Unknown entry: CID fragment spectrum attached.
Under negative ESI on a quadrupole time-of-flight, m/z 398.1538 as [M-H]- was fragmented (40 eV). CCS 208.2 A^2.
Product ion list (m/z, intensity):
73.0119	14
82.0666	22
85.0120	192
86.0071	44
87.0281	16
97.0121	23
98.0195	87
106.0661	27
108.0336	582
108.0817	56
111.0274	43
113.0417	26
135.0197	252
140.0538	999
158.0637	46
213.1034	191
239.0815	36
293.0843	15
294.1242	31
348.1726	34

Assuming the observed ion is [M-H]-, M is 398.1538 + 1.0073 = 399.1611 Da.
Of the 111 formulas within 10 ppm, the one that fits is C21H25N3O3S (-1.5 ppm, RDBE 11).
Major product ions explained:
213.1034 C13H13N2O-, loss of C8H11NO2S
140.0538 C7H10NS-, loss of C14H14N2O3
135.0197 C6H3N2O2-, loss of C15H21NOS
108.0817 C7H10N-, loss of C14H14N2O3S
108.0336 C5H4N2O-, loss of C16H20NO2S
98.0195 C5H6S-, loss of C16H18N3O3
85.0120 C4H5S-, loss of C17H19N3O3
Cleaved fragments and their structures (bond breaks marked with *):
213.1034 *Nc1ccc(OCCc2ccccc2)nc1
135.0197 *Oc1ccc(NC(*)=O)cn1
108.0336 *Nc1ccc(O*)nc1
Verdict: 9-oxo-N-[6-(2-phenylethoxy)pyridin-3-yl]-9lambda4-thia-3-azabicyclo[4.2.1]nonane-3-carboxamide, formula C21H25N3O3S, SMILES O=C(Nc1ccc(OCCc2ccccc2)nc1)N1CCC2CCC(C1)S2=O.
